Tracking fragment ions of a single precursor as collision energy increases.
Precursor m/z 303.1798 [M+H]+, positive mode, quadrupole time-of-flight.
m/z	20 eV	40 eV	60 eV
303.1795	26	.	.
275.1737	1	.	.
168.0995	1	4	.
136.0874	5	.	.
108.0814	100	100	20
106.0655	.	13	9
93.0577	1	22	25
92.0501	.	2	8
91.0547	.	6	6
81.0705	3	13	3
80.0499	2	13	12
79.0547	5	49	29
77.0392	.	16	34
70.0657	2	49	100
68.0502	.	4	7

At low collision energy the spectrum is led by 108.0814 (C7H10N+); at high energy, 70.0657 (C4H8N+) takes over.
Q: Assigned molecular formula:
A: C14H21F3N4
Q: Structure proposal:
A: FC(F)(F)C1CCCCCN1Cc1cn(C2CCC2)nn1
Q: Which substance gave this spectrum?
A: 1-[(1-cyclobutyl-1H-1,2,3-triazol-4-yl)methyl]-2-(trifluoromethyl)azepane
